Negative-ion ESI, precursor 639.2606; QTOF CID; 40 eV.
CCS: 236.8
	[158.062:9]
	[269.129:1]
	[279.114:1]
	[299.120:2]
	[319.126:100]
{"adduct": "[2M-H]-", "formula": "C17H18F2N2O2", "groups": "amide, benzene ring, pyridine", "smiles": "Cc1c(C(=O)NCC2C(C)(C)C2(F)F)c2ccccc2[nH]c1=O", "name": "N-[(2,2-difluoro-3,3-dimethylcyclopropyl)methyl]-3-methyl-2-oxo-1,2-dihydroquinoline-4-carboxamide"}
